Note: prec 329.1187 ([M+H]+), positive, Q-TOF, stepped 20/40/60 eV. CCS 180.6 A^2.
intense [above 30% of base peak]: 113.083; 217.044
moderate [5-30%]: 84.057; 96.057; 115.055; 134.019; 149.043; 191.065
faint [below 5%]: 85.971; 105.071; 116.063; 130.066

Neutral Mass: 328.1106
Precursor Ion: C15H17N6OS+
Fragments: 217.044 C11H9N2OS+; 113.083 C4H9N4+; 96.057 C4H6N3+
Formula: C15H16N6OS
Rdbe: 11
Groups: urea, benzene ring, thiazole
Smiles: Cc1ccccc1-c1cnc(NC(=O)NCc2ncnn2C)s1
